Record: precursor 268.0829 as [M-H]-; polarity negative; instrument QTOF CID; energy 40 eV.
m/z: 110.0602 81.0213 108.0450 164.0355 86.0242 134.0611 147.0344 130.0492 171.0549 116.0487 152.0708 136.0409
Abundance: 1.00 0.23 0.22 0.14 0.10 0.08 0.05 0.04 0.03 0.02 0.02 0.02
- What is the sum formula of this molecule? C12H15NO6
- Putative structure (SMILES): c1c(CNC(=O)C2COCCO2)oc(C)c1C(=O)O
